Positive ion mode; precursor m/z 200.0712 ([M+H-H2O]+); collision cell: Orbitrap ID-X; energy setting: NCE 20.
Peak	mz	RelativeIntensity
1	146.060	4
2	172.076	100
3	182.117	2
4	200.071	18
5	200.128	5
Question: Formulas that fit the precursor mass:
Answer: C7H14F3NOS (-1.5 ppm), C9H12FNO4 (-2.5 ppm), C12H11NO3 (+2.7 ppm), C10H13F2NS (+3.7 ppm)
Question: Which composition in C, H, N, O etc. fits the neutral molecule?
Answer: C12H11NO3
Question: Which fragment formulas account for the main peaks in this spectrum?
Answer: 172.076 C11H10NO+, 146.060 C9H8NO+
Question: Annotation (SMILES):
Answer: OC(=O)C(C)n1ccc2ccccc2c1=O
